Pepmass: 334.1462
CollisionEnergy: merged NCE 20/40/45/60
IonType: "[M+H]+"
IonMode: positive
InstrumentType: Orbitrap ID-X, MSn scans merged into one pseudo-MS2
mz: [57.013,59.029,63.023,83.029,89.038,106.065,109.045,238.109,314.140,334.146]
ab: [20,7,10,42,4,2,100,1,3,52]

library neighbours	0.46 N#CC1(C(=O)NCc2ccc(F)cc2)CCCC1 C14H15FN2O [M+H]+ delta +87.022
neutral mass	333.1390
candidate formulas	C19H16FN5 (-0.2 ppm), C18H23NO3S (-2.8 ppm), C14H25ClN3O2P (+4.9 ppm); 25 CHNOPSFCl formulas within 5 ppm
formula	C19H16FN5
fragments	109.045 C7H6F+; 89.038 C7H5+
groups	benzene ring, pyrazole, pyrimidine, aryl fluoride
smiles	c1cc(CNc2ncnc3c2cnn3-c2ccccc2C)ccc1F
